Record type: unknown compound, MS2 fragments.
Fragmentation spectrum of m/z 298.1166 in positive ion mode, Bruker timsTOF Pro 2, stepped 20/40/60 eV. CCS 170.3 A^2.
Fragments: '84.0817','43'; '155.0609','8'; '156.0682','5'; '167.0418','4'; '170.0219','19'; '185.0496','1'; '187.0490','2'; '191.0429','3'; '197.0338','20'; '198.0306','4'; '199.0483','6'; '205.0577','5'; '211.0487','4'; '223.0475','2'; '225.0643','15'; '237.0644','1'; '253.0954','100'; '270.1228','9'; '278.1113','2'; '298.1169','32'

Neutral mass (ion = [M+H]+): 298.1166 - 1.0073 = 297.1093 Da.
Against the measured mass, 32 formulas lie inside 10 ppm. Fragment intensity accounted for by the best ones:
C9H20FN5OS2 0.0 ppm, 93%
C9H20N3O6P +1.2 ppm, 97%
C14H14F3N3O +1.4 ppm, 100%
m/z 278.1113: C14H14F2N3O+ (C14H14F3N3O); unassigned (C9H20N3O6P).
Fragment-based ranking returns C14H14F3N3O; error = +1.4 ppm, RDBE = 8.
Here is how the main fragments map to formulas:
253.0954 C13H12F3N2+, loss of formamide (or NH3 + CO) (CH3NO)
225.0643 C11H8F3N2+, loss of C3H7NO
197.0338 C9H4F3N2+, loss of C5H11NO
170.0219 C8H3F3N+, loss of C6H12N2O
84.0817 C5H10N+, loss of C9H5F3N2O
On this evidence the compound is 4-[(2-oxoazepan-3-yl)amino]-2-(trifluoromethyl)benzonitrile (C14H14F3N3O), SMILES C1CCCC(Nc2ccc(C#N)c(C(F)(F)F)c2)C(=O)N1.
